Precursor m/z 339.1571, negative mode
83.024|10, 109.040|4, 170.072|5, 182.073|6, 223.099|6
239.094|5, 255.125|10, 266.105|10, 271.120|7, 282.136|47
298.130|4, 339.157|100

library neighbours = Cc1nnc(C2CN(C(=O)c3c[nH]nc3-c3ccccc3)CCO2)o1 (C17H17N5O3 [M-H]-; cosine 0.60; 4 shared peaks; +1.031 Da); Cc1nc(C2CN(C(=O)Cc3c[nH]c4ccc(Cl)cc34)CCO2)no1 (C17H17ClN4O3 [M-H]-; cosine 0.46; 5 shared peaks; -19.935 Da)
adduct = [M-H]-
formula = C17H20N6O2
smiles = COC1CC(c2nc(-c3cccnc3)c[nH]2)N(Cc2nonc2C)C1
name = 3-{2-[(2S,4R)-4-methoxy-1-[(4-methyl-1,2,5-oxadiazol-3-yl)methyl]pyrrolidin-2-yl]-1H-imidazol-4-yl}pyridine
instrument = Bruker timsTOF Pro 2
collision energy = 20 eV
ccs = 181.3
